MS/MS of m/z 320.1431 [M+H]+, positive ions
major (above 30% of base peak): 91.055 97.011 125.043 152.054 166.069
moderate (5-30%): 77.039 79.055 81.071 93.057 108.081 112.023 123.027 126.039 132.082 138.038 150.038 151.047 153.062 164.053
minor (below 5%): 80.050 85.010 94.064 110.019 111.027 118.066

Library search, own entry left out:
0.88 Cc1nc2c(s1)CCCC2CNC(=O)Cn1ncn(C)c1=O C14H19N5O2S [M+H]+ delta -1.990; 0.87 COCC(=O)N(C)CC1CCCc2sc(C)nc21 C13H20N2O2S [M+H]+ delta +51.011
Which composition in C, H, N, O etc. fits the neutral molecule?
C16H21N3O2S
Formula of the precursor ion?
C16H22N3O2S+
What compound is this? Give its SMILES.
C1CC(C#N)(C(=O)NCC2CCCc3sc(C)nc32)CCO1
Instrument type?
Bruker timsTOF Pro 2
Energy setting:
60 eV
Collision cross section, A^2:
179.3
